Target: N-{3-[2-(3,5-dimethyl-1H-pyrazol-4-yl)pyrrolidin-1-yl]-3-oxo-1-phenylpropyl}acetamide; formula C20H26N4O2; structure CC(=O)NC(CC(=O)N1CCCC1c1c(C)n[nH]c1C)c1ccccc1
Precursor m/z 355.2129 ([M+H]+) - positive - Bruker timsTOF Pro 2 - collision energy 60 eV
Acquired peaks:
High (> 30 %): 103.055 [C8H7+] 106.066 [C7H8N+] 131.049 [C9H7O+]. Mid (5–30 %): 70.066 [C4H8N+] 77.039 [C6H5+] 79.055 [C6H7+] 93.058 [C6H7N+] 94.065 [C6H8N+] 108.081 [C7H10N+] 109.076 [C6H9N2+] 121.076 [C7H9N2+] 133.077 [C8H9N2+] 134.084 [C8H10N2+] 149.108 [C9H13N2+]. Low (≤ 5 %): 97.077 [C5H9N2+] 135.091 [C8H11N2+].
Collision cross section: 182.9
